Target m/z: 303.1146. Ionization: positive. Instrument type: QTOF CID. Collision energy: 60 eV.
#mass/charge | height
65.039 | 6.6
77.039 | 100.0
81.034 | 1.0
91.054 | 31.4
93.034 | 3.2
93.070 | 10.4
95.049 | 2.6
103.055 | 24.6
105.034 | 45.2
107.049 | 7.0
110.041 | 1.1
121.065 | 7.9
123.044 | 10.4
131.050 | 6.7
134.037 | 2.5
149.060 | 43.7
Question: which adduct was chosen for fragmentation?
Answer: [M+H]+
Question: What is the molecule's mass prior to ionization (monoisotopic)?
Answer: 302.1067
Question: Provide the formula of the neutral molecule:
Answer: C16H15FN2O3
Question: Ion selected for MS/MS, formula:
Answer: C16H16FN2O3+
Question: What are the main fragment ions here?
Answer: 149.060 C9H9O2+, 123.044 C7H7O2+, 121.065 C8H9O+, 105.034 C7H5O+, 103.055 C8H7+, 93.070 C7H9+, 91.054 C7H7+, 77.039 C6H5+
Question: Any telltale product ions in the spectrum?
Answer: 91.054 = benzyl/tropylium, 77.039 = phenyl
Question: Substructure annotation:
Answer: urea, benzene ring, aryl fluoride
Question: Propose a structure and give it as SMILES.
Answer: O=C(NCc1cccc2c1OCCO2)Nc1ccccc1F
Question: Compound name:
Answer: 1-[(2,3-dihydro-1,4-benzodioxin-5-yl)methyl]-3-(2-fluorophenyl)urea
